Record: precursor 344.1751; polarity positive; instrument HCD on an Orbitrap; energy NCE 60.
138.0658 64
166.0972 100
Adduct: [M+H]+
Formula: C14H25N5O3S
Fragments: 166.0972 C8H12N3O+; 138.0658 C6H8N3O+
Rdbe: 5
Smiles: CCn1nc(C)c(NC(=O)N2CCCN(S(C)(=O)=O)CC2)c1C
